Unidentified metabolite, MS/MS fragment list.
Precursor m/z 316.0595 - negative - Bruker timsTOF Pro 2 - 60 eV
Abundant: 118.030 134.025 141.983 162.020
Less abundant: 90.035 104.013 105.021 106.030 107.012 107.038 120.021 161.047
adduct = [M-H]-
formula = C13H16ClNO6
smiles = CCOc1cc(C(=O)NCC(C)(O)C(=O)O)cc(Cl)c1O
name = 3-[(3-chloro-5-ethoxy-4-hydroxyphenyl)formamido]-2-hydroxy-2-methylpropanoic acid
